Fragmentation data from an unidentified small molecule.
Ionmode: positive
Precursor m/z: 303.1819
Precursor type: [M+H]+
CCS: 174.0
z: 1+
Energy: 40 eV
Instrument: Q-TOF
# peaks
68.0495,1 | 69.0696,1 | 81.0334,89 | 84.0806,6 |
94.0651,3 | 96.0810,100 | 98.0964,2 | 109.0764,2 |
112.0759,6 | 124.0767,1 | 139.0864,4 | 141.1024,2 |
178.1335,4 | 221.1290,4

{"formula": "C16H22N4O2", "smiles": "Cc1cnn(CC2CCCN2CC(=O)NCc2ccco2)c1"}
